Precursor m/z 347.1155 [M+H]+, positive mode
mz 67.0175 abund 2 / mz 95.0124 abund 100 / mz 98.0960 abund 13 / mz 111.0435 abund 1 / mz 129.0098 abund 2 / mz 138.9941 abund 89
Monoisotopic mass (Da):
346.1084
Possible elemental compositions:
C16H21ClF2N2S (+0.1 ppm), C18H19ClN2O3 (-0.6 ppm), C10H23ClN4O5S (+1.3 ppm), C13H16F2N4O5 (-1.9 ppm); 40 CHNOPSFCl formulas within 5 ppm
Give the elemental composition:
C18H19ClN2O3
What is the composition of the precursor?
C18H20ClN2O3+
Peak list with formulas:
138.9941 C7H4ClO+, 98.0960 C6H12N+, 95.0124 C5H3O2+
Annotated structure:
O=C(NCC1CCN(C(=O)c2ccoc2)CC1)c1ccccc1Cl
Instrument:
Orbitrap ID-X
Which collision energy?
60% (normalized)
